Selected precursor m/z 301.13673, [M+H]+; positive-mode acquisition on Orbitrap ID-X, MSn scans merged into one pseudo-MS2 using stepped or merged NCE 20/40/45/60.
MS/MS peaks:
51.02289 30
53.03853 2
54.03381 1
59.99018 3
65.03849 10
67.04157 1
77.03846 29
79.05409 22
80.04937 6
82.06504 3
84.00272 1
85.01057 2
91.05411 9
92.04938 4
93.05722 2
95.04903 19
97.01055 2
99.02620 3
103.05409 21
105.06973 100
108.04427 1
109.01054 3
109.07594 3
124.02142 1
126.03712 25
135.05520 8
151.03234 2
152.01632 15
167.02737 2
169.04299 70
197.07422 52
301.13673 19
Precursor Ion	C17H21N2OS+
Formula	C17H20N2OS
Smiles	CCSc1nc(=O)n(CCc2ccccc2)c2c1CCC2
